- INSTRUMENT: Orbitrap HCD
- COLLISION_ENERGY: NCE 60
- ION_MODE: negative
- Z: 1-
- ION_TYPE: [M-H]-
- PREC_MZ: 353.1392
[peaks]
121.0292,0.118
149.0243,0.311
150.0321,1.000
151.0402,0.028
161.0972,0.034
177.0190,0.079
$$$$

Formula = C21H22O5
Class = Linear 1,3-diarylpropanoids / Chalcones and dihydrochalcones
Np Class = Shikimates and Phenylpropanoids / Flavonoids
Smiles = COc1c(C=CC(=O)c2ccc(O)c(CC=C(C)C)c2)ccc(O)c1O
Name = Licochalcone D
